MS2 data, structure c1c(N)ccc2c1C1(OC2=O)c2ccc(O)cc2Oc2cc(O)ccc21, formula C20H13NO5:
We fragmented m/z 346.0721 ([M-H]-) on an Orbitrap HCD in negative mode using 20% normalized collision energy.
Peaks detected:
m/z (Th)	346.071	302.081	301.073	300.066
I(rel)	100	44	26	3
assignment	C20H12NO5-	C19H12NO3-	C19H11NO3-	C19H10NO3-
